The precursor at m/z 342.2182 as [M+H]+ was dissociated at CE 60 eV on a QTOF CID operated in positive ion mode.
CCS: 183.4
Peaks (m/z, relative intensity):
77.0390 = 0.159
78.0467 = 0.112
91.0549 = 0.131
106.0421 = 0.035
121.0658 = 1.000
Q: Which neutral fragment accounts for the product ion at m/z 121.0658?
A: C12H19N3O
Q: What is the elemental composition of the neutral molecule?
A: C20H27N3O2
Q: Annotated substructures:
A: amide; methoxy; tertiary amine; nitrile; benzene ring
Q: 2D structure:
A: COc1ccc(CN2CCCN(C(=O)C3(C#N)CCCC3)CC2)cc1
